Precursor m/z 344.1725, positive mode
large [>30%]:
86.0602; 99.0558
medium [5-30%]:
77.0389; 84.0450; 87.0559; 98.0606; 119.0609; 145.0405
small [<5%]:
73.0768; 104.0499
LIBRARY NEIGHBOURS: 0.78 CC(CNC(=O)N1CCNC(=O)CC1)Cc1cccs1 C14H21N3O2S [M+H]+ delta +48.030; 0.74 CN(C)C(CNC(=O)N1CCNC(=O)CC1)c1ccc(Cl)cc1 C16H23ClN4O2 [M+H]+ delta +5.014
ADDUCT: [M+H]+
FORMULA: C17H21N5O3
FRAGMENTS: 119.0609 C7H7N2+, 99.0558 C4H7N2O+, 86.0602 C4H8NO+
SMILES: CC(CNC(=O)N1CCNC(=O)CC1)c1nc(-c2ccccc2)no1
INSTRUMENT: Bruker timsTOF Pro 2
COLLISION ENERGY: 60 eV
CCS: 172.0
